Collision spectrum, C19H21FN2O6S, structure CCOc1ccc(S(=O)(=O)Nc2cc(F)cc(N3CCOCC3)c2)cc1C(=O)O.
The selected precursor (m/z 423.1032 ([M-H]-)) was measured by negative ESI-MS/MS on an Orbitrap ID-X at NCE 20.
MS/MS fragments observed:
168.9963 Th / 12 [C7H5O3S-]
194.0861 Th / 6
195.0938 Th / 54 [C10H12FN2O-]
258.0484 Th / 12
291.0613 Th / 6 [C14H12FN2O2S-]
335.0878 Th / 100 [C16H16FN2O3S-]
351.0826 Th / 38 [C16H16FN2O4S-]
379.1142 Th / 66 [C18H20FN2O4S-]
